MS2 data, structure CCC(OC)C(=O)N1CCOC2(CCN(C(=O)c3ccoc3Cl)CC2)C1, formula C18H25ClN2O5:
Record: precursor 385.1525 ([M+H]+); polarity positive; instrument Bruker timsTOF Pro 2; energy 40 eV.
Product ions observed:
#mass/charge,Abund
73.0658,10.5
86.9642,2.5
128.9744,100.0
140.1075,5.8
196.0531,3.8
224.0478,12.2
285.1007,17.1
